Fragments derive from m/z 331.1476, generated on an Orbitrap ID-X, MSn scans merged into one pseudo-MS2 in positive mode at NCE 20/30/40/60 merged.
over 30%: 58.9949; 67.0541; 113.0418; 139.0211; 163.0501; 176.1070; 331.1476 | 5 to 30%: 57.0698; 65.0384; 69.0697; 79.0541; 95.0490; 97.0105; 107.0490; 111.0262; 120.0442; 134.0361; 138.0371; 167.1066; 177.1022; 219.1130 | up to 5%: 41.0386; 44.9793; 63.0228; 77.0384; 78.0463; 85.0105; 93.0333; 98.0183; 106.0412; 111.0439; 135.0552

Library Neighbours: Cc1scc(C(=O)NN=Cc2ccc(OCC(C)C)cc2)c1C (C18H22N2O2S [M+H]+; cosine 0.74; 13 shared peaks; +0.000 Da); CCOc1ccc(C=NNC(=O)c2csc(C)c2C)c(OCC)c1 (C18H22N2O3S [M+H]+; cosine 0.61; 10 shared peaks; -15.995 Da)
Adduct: [M+H]+
Formula: C18H22N2O2S
Precursor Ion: C18H23N2O2S+
Diagnostic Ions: 57.0698 = butyl cation
Smiles: c1(C(=O)NN=Cc2cccc(OCCCC)c2)csc(C)c1C
